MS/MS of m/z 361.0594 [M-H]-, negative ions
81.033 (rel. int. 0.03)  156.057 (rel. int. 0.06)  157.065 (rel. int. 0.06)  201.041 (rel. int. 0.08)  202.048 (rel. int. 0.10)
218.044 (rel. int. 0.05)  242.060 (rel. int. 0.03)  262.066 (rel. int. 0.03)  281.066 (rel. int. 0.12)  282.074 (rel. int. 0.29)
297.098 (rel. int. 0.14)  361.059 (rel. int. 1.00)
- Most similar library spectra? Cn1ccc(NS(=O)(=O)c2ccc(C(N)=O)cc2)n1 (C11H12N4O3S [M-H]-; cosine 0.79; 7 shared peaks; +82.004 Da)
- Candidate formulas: C13H13F3N4O3S (+1.7 ppm), C17H18Cl2F2O2 (+4.1 ppm), C14H15FO10 (+4.8 ppm), C9H16ClFN4O8 (+7.2 ppm); 148 CHNOPSFCl formulas within 10 ppm
- State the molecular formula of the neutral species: C13H13F3N4O3S
- Fragment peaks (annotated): 202.048 C9H7F3NO-
- SMILES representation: Cn1ccc(NS(=O)(=O)c2ccc(C(=O)NCC(F)(F)F)cc2)n1
- Which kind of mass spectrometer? Bruker timsTOF Pro 2
- CE: 20/40/60 eV combined
- CCS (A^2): 183.7
